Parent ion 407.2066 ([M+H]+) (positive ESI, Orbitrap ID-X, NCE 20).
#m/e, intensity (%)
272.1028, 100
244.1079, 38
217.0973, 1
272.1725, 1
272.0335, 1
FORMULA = C23H26N4O3
FRAGMENTS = 272.1028 C14H14N3O3+, 244.1079 C13H14N3O2+
SMILES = CCc1cccc(C)c1NC(=O)Cn1nc(N2CCOCC2)c2ccccc2c1=O
NAME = N-(2-ETHYL-6-METHYLPHENYL)-2-[4-(MORPHOLIN-4-YL)-1-OXO-1,2-DIHYDROPHTHALAZIN-2-YL]ACETAMIDE
